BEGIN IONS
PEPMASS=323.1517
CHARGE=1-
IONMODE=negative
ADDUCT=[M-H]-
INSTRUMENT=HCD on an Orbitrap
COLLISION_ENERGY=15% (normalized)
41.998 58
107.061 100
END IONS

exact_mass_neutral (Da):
324.1586
Which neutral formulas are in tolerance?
C18H20N4O2 (+1.1 ppm), C14H25FO7 (+1.7 ppm), C18H28OS2 (+2.5 ppm); 16 CHNOPSFCl formulas within 5 ppm
Formula:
C18H20N4O2
Diagnostic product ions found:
41.998 = cyanate
Can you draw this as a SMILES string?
Cc1ccc(N2CC(NC(=O)Nc3cccc(C)n3)CC2=O)cc1
